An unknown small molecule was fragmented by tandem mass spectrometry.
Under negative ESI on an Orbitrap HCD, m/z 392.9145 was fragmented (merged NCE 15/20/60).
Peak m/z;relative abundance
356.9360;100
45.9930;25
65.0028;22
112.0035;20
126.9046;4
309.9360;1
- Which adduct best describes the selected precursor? [M+Cl]-
- Formula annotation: C11H7IN2O4
- Canonical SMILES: O=C(Nc1ccc(I)cc1)c1ccc([N+](=O)[O-])o1
